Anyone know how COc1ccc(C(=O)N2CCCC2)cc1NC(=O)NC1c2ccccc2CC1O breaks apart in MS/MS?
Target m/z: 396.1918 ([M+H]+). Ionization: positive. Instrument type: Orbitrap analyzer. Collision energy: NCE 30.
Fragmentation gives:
(264.1342 : 100) (C13H18N3O3+)|(133.0648 : 48) (C9H9O+)|(247.1077 : 44) (C13H15N2O3+)|(221.1286 : 34) (C12H17N2O2+)|(193.0608 : 26) (C9H9N2O3+)|(98.0600 : 7) (C5H8NO+)|(176.0344 : 7) (C9H6NO3+)
